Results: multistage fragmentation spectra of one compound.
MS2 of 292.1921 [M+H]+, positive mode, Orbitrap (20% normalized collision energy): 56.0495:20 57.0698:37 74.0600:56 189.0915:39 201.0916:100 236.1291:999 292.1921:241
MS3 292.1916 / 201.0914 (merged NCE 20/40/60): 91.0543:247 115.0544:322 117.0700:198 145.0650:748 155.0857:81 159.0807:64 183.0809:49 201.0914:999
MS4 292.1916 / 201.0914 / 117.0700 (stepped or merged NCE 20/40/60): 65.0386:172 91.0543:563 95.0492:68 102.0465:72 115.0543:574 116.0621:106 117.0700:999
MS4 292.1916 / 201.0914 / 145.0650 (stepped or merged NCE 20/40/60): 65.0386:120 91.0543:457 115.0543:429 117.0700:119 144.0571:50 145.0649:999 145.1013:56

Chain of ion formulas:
C17H26NO3+, minus C4H13NO gives C13H13O2+, minus C4H4O2 gives C9H9+
C17H26NO3+, minus C4H13NO gives C13H13O2+, minus C3H4O gives C10H9O+
1. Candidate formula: C17H25NO3
2. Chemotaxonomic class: Tetralins
3. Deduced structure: CC(C)(C)NCC(O)COc1cccc2c1CCCC2=O
4. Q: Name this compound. Levobunolol
